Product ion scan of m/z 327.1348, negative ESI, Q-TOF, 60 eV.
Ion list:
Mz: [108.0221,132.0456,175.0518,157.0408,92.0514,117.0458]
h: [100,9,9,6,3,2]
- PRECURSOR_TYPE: [M-H]-
- Write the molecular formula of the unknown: C18H20N2O4
- Propose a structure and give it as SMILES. N(C(=O)COc1ccc(OCCC)cc1)c1ccc(C(N)=O)cc1
